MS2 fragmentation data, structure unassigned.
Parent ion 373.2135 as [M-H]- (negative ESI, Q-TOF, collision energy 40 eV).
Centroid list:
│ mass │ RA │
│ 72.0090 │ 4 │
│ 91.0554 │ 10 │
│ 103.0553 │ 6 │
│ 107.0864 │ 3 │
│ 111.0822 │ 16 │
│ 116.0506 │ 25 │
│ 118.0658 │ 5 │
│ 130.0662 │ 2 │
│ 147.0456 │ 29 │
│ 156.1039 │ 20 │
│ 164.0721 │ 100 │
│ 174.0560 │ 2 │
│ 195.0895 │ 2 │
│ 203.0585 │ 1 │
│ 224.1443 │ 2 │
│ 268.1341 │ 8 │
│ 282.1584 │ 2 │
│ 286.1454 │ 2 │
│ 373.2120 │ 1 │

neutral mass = 374.2206
formula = C21H30N2O4
groups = amide; alcohol; benzene ring; morpholine
smiles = C(O)(C(=O)NC(Cc1ccccc1)C(=O)N1CCOCC1)C1CCCCC1
